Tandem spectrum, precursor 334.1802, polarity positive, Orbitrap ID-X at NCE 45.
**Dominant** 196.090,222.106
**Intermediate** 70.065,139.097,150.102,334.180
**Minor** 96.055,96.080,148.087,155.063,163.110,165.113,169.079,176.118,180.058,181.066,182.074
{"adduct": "[M+H]+", "neutral_mass": "333.1736", "formula": "C15H23N7S", "smiles": "C1CN(CCn2nccn2)CCN1c1cc(CC)nc(SC)n1"}
